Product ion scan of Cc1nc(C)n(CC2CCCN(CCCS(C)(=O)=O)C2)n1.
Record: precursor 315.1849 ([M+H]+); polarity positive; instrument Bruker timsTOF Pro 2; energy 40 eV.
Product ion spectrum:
# m/e	height	label
96.0809	6	C6H10N+
110.0967	14	C7H12N+
121.0320	100	C4H9O2S+
123.0277	5
136.0877	4	C7H10N3+
138.1279	36	C9H16N+
164.0743	74	C6H14NO2S+
166.0699	5	C9H12NS+
207.1607	5	C11H19N4+
216.1059	4	C10H18NO2S+
218.1213	42	C10H20NO2S+
315.1845	4	C14H27N4O2S+
CCS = 174.1
